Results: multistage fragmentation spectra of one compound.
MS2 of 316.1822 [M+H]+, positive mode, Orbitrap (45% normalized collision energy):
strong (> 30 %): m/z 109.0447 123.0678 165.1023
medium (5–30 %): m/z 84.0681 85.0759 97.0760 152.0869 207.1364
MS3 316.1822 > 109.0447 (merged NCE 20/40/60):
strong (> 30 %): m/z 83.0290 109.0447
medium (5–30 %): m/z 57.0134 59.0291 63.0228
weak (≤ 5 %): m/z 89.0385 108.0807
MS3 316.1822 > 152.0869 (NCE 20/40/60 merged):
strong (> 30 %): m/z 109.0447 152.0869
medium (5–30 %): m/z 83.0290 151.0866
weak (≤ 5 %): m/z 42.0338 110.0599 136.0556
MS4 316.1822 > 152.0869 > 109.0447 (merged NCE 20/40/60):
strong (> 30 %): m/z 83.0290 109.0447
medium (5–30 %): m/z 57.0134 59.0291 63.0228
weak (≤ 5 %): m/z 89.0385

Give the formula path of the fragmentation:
C18H23FN3O+ -(C11H17N3O)-> C7H6F+
C18H23FN3O+ -(C9H12N2O)-> C9H11FN+ -(C2H5N)-> C7H6F+
Q: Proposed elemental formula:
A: C18H22FN3O
Q: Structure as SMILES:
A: Cn1ccc(CN2CCN(Cc3cccc(F)c3)CC2)cc1=O
